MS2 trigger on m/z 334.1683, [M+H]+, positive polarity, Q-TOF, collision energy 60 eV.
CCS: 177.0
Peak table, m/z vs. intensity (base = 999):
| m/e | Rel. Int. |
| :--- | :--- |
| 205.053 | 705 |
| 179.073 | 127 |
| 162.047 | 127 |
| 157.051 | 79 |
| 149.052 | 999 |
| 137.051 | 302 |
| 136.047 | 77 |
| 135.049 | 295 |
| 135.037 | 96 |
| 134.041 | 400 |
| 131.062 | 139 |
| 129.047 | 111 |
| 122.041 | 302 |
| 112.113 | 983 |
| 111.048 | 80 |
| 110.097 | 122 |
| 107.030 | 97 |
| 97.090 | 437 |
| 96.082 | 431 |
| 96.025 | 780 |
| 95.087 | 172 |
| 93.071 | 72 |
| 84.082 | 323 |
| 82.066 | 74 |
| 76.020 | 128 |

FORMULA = C16H20FN5O2
SMILES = CC(C)(O)C1CCCN1C(=O)Nc1ccn(-c2ncccc2F)n1
